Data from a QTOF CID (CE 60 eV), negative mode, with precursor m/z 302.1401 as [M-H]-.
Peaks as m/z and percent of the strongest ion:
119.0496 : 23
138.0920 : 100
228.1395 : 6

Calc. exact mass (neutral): 303.1471
Which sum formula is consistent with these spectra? C17H21NO4
Major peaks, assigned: 228.1395 C15H18NO-, 138.0920 C8H12NO-, 119.0496 C8H7O-
Detected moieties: carboxylic acid; amide; methoxy; benzene ring
Tentative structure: COc1ccc(CNC(=O)C2C3CCCCC32)cc1C(=O)O
